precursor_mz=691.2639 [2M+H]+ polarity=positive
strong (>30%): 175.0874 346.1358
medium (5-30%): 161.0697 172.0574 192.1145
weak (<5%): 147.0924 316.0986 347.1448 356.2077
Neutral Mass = 345.1289
Formula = C18H17F2N3O2
Fragments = 346.1358 C18H18F2N3O2+
Smiles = CN1C(=O)CC(NC(=O)Cc2c(F)cccc2F)C1c1cccnc1
Name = 2-(2,6-difluorophenyl)-N-[(2S,3R)-1-methyl-5-oxo-2-(pyridin-3-yl)pyrrolidin-3-yl]acetamide
Instrument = Bruker timsTOF Pro 2
Collision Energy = 60 eV
Ccs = 256.6
